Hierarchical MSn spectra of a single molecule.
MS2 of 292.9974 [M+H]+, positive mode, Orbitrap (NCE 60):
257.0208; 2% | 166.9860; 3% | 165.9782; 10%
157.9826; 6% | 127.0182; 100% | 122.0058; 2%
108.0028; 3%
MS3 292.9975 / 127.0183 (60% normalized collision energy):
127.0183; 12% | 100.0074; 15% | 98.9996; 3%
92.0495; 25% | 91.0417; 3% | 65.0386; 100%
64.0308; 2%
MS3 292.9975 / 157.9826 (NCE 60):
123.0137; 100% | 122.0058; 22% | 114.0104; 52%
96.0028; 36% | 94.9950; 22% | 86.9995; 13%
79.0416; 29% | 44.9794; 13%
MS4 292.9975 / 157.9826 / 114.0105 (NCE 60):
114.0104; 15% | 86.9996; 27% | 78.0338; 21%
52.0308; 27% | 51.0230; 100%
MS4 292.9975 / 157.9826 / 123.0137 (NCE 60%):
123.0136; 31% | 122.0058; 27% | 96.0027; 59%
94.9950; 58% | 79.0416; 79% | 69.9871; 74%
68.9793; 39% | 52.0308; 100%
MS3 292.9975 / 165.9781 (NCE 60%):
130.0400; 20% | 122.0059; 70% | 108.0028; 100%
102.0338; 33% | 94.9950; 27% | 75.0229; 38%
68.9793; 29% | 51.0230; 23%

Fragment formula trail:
C13H10ClN2S2+, minus C7H4NS2 gives C6H6ClN+
C13H10ClN2S2+, minus C7H5NS gives C6H5ClNS+, minus CS gives C5H5ClN+
C13H10ClN2S2+, minus C7H5NS gives C6H5ClNS+, minus Cl gives C6H5NS+
C13H10ClN2S2+, minus C6H6ClN gives C7H4NS2+
Formula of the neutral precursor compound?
C13H9ClN2S2
Structure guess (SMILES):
Nc1ccc(Sc2nc3ccccc3s2)c(Cl)c1
